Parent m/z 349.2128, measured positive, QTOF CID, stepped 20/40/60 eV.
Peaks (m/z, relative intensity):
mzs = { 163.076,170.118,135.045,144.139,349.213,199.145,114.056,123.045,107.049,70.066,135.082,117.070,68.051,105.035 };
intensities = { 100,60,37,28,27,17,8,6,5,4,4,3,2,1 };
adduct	[M+H]+
formula	C19H28N2O4
smiles	CC(C)COC1CCN(C(=O)NCc2ccc3c(c2)OCCCO3)C1
